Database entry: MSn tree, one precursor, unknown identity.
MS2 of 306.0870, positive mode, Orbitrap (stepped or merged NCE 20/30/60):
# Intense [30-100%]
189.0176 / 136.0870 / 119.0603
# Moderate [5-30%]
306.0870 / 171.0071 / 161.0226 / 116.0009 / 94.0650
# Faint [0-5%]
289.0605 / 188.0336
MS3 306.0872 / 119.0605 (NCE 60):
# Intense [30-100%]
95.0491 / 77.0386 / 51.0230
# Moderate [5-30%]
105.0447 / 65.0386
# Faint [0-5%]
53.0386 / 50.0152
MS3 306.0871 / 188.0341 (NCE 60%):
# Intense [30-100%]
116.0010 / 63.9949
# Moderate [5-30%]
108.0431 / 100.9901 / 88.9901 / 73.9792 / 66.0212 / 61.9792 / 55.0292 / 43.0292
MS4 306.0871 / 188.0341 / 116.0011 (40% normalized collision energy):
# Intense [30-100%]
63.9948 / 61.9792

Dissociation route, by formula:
C12H13ClN7O+, minus C5H6ClN5O gives C7H7N2+
- Precursor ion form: [M+H]+
- Molecular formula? C12H12ClN7O
- Please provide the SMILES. NC(=NC(=O)c1nc(Cl)c(N)nc1N)Nc1ccccc1
